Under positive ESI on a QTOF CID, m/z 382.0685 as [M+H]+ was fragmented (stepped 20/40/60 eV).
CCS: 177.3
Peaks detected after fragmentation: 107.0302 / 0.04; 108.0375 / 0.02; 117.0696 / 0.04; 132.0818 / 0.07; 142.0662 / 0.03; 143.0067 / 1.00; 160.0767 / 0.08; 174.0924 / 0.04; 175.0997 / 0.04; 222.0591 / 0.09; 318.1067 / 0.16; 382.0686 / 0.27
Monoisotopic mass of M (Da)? 381.0602. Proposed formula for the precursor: C18H18ClFNO3S+. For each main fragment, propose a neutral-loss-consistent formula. 175.0997 C11H13NO+; 143.0067 C7H5ClF+; 117.0696 C9H9+; 107.0302 C7H4F+. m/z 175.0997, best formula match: C11H13NO+. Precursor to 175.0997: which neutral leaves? C7H5ClFO2S. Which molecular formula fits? C18H17ClFNO3S. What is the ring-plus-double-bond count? 10. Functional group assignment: amide, benzene ring, aryl fluoride, aryl chloride. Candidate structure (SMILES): O=C(CS(=O)(=O)Cc1c(F)cccc1Cl)N1CCc2ccccc2C1.
